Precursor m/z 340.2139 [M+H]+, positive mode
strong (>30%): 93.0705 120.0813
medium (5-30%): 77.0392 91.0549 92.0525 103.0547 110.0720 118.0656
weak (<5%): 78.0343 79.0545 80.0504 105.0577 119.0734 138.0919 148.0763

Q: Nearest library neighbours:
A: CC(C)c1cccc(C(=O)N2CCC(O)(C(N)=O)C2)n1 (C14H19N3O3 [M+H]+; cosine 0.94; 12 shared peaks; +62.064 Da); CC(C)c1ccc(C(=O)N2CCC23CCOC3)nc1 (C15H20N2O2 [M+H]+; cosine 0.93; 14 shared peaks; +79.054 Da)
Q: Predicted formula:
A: C19H25N5O
Q: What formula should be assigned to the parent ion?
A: C19H26N5O+
Q: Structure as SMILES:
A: CC(C)c1ccc(C(=O)N2CCC(N(C)c3cccnn3)CC2)nc1
Q: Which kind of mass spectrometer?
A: Bruker timsTOF Pro 2
Q: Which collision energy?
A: 60 eV
Q: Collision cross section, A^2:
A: 181.0
